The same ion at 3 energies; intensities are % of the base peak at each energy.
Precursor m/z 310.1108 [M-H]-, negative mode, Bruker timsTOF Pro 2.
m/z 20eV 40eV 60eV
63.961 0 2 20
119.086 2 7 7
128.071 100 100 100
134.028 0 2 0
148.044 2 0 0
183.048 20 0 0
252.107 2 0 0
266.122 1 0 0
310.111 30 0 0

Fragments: 183.048 C9H11O2S-, 128.071 C6H10NO2-, 63.961 O2S-
Formula: C15H21NO4S
Smiles: Cc1cccc(C)c1CS(=O)(=O)N(CC(=O)O)CC1CC1
